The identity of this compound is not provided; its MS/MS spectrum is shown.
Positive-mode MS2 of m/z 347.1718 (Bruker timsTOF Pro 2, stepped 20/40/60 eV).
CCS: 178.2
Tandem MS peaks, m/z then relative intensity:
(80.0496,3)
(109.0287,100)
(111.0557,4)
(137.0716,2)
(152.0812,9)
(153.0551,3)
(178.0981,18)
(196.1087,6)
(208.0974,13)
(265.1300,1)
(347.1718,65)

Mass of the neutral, [M+H]+ basis: 347.1718 - 1.0073 = 346.1645 Da
There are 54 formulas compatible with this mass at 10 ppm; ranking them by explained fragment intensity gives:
C10H22N10O2S -0.8 ppm, 100%
C17H22N4O4 +1.2 ppm, 100%
C15H24F2N4OS +1.8 ppm, 100%
C12H23ClN8O2 +3.7 ppm, 100%
C11H23N8O3P +4.2 ppm, 100%
Result: C17H22N4O4 (+1.2 ppm, RDBE 9). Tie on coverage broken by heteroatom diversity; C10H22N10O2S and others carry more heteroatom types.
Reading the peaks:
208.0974 C11H14NO3+, loss of C6H9N3O
196.1087 C9H14N3O2+, loss of C8H9NO2
178.0981 C9H12N3O+, loss of C8H11NO3
153.0551 C8H9O3+, loss of C9H14N4O
152.0812 C7H10N3O+, loss of C10H13NO3
111.0557 C5H7N2O+, loss of C12H16N2O3
109.0287 C6H5O2+, loss of C11H18N4O2
Substructure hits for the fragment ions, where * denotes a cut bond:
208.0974 *CC1CN(C(=O)c2ccoc2C)CCO1
178.0981 *CC(*)CN(C)c1nccn(C)c1=O
152.0812 *CN(C)c1nccn(C)c1=O
111.0557 *c1nccn(C)c1=O
With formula C17H22N4O4, the structure that explains the spectrum is n1ccn(C)c(=O)c1N(C)CC1CN(C(=O)c2ccoc2C)CCO1.
Configuration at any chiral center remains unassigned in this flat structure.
